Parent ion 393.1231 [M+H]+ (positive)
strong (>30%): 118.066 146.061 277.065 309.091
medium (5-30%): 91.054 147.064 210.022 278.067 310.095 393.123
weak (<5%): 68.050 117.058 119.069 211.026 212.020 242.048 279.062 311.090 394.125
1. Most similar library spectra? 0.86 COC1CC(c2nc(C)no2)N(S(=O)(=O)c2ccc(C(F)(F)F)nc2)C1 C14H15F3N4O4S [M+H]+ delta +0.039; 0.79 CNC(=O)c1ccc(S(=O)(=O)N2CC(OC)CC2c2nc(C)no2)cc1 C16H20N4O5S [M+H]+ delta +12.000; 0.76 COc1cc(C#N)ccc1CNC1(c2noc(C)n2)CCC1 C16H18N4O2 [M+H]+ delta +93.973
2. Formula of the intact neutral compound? C17H20N4O5S
3. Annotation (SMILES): COC1CC(c2nc(C)no2)N(S(=O)(=O)c2ccc3c(c2)C(=O)NCC3)C1
4. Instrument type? Bruker timsTOF Pro 2
5. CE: stepped 20/40/60 eV
6. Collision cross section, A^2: 182.5
